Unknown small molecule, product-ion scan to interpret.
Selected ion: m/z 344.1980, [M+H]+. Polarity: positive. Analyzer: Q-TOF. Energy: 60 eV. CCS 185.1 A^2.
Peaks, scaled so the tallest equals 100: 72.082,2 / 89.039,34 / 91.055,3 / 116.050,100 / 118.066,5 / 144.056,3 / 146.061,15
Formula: C19H25N3O3
Smiles: COc1ccc(C#N)cc1CN1CCCC(O)(C(=O)N2CCCC2)C1
